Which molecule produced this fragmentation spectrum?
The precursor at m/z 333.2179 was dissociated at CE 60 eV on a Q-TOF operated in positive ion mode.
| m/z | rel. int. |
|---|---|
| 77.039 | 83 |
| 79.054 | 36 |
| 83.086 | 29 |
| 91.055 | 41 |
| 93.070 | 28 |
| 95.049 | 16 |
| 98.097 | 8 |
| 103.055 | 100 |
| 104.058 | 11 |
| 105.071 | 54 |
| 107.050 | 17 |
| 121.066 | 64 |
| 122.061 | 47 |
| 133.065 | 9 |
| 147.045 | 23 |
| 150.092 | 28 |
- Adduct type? [M+H]+
- Formula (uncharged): C19H28N2O3
- Proposed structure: CCOc1ccccc1C(CC(=O)NC1CCCCC1)NC(C)=O
